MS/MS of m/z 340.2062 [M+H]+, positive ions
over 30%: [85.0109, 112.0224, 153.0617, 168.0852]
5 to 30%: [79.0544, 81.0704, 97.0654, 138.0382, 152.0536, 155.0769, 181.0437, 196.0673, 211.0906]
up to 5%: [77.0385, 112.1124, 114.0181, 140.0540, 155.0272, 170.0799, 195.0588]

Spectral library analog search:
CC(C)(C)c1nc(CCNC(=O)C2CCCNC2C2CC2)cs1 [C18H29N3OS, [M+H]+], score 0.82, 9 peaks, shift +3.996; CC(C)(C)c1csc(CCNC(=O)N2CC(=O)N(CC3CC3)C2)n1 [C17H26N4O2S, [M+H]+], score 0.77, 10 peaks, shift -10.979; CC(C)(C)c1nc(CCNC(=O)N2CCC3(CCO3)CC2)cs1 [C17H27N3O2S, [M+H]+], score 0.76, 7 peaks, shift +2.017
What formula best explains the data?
C17H29N3O2S
For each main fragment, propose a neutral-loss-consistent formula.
211.0906 C10H15N2OS+, 196.0673 C9H12N2OS+, 168.0852 C9H14NS+, 153.0617 C8H11NS+, 152.0536 C8H10NS+, 138.0382 C7H8NS+, 112.0224 C5H6NS+, 81.0704 C6H9+
Functional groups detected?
alcohol; urea; thiazole
Report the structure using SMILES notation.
C(=O)(NCCc1csc(C(C)(C)C)n1)N(C)CC1CCCC1O
What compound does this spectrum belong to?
1-[2-(2-tert-butyl-1,3-thiazol-4-yl)ethyl]-3-[(2-hydroxycyclopentyl)methyl]-3-methylurea
Instrument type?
Bruker timsTOF Pro 2
CE:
60 eV
CCS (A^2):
183.2
